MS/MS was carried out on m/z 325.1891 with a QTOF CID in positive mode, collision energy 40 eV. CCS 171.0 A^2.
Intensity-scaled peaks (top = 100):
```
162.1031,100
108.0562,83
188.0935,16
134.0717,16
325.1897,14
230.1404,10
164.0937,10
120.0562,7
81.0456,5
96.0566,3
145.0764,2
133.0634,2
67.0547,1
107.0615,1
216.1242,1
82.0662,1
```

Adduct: [M+H]+
Formula: C16H20N8
Smiles: c1ccc(N2CCCC(N(C)c3ncnc4c3cnn4C)C2)nn1
